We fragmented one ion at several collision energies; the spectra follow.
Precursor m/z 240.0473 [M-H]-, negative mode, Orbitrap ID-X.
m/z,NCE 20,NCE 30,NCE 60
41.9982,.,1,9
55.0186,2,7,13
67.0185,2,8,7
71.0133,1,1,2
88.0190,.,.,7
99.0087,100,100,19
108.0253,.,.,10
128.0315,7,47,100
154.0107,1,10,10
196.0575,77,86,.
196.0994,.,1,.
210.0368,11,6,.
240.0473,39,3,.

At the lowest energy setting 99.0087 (C4H3O3-) is the base peak; at the highest, 128.0315 (C6H4F2N-) is.
Peak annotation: 210.0368 C10H6F2NO2-; 196.0575 C10H8F2NO-; 154.0107 C7H2F2NO-; 128.0315 C6H4F2N-; 108.0253 C6H3FN-; 99.0087 C4H3O3-; 55.0186 C3H3O-. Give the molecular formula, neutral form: C11H9F2NO3. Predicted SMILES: O=C(O)C1CC(=O)N(c2cc(F)cc(F)c2)C1.
